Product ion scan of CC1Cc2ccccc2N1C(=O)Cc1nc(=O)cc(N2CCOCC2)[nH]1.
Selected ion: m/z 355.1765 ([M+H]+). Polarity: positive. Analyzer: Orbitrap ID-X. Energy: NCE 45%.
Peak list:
strong (>30%): 222.0880 194.0929 153.0661
medium (5-30%): 212.1036 160.0761 140.0709 134.0967 86.0602
weak (<5%): 178.0616 165.0664 68.0132
